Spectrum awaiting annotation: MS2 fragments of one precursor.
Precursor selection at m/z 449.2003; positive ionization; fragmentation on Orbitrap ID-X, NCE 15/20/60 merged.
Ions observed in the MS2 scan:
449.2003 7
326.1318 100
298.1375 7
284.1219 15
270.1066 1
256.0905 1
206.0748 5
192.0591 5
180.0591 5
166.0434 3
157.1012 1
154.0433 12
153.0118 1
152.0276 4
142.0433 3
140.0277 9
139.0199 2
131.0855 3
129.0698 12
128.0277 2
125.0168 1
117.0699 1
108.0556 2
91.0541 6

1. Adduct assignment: [M+H]+
2. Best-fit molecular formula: C25H28N4O2S
3. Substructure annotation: amide; methoxy; aniline nitrogen; thioether; benzene ring; piperidine
4. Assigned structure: c1cccc(OC)c1NC(=O)CSc1nccnc1N1CCC(Cc2ccccc2)CC1
